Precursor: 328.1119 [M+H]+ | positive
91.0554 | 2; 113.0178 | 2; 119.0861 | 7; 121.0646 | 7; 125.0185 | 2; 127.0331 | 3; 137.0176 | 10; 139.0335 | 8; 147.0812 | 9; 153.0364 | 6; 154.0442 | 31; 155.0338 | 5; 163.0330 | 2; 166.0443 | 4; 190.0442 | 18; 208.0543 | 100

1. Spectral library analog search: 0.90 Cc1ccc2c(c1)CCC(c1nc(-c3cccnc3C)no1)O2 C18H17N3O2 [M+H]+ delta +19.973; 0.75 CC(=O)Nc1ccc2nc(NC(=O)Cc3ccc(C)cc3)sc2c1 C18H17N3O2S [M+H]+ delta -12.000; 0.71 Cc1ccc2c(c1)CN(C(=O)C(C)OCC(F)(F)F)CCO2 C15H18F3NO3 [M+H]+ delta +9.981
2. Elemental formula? C17H17N3O2S
3. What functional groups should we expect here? benzene ring
4. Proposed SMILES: Cc1ccc2c(c1)CCC(c1nc(-c3c(C)nsc3C)no1)O2
5. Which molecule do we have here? 3-(3,5-dimethyl-1,2-thiazol-4-yl)-5-(6-methyl-3,4-dihydro-2H-1-benzopyran-2-yl)-1,2,4-oxadiazole
6. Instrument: Bruker timsTOF Pro 2
7. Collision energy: 40 eV
8. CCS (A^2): 181.3
